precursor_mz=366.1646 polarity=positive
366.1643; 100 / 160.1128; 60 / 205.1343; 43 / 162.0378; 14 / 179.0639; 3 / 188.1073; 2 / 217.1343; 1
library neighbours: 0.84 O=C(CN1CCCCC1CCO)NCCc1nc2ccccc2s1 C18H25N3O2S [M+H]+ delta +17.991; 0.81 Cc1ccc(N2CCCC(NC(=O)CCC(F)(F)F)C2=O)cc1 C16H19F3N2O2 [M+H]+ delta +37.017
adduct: [M+H]+
formula: C21H23N3OS
fragments: 205.1343 C12H17N2O+; 162.0378 C9H8NS+; 160.1128 C11H14N+
smiles: Cc1ccc2c(c1)CCN(CC(=O)NCCc1nc3ccccc3s1)C2
instrument: Bruker timsTOF Pro 2
collision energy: 20 eV
ccs: 194.6
